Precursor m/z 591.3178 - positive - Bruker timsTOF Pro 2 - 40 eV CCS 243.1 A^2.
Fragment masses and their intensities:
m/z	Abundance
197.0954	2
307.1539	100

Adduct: [2M+Na]+
Formula: C16H20N4O
Smiles: Cc1ccc(C2CCCN2C(=O)Cc2nc[nH]n2)cc1C
